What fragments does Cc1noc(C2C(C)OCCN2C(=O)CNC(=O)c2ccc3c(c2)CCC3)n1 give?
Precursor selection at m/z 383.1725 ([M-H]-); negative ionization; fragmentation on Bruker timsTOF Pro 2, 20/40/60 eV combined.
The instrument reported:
<mz_array>111.056 117.071 141.067 174.093 200.072 218.083 261.125 383.173</mz_array>
<intensity_array>0.03 0.06 0.07 0.19 0.11 1.00 0.05 0.11</intensity_array>
<annotation>"C5H7N2O-" "C9H9-" "C6H9N2O2-" "C11H12NO-" "C12H10NO2-" "C12H12NO3-" "C14H17N2O3-" "C20H23N4O4-"</annotation>
Ion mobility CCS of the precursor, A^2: 196.5
